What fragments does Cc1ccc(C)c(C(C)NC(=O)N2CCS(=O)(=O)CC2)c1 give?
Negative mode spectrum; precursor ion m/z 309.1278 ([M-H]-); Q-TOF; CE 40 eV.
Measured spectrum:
159.068 (3, C10H9NO-), 134.028 (100, C4H8NO2S-), 105.070 (17, C8H9-), 78.986 (3, CH3O2S-), 63.964 (28, O2S-)
Ion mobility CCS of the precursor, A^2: 183.2
